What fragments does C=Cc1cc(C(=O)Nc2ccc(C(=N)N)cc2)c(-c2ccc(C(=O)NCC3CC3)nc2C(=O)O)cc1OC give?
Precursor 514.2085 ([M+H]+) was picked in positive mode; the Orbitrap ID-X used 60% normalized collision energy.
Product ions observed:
53.0387(4)
55.0543(80)
92.0497(3)
119.0606(99)
136.0872(94)
236.0712(8)
238.0870(5)
254.0818(61)
263.0820(9)
282.0768(7)
338.0930(5)
354.1242(100)
